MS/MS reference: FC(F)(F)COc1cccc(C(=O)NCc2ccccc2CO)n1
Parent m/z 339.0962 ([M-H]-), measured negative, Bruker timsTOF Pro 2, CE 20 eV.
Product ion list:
116.051 16 C8H6N-
119.050 7 C8H7O-
144.046 4 C9H6NO-
214.050 2
223.076 6
223.087 29 C14H11N2O-
251.082 100 C15H11N2O2-
259.093 3
300.086 3
301.082 5
319.090 96 C16H13F2N2O3-
320.080 2
321.085 10 C16H12F3N2O2-
339.096 42 C16H14F3N2O3-
Collision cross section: 184.3
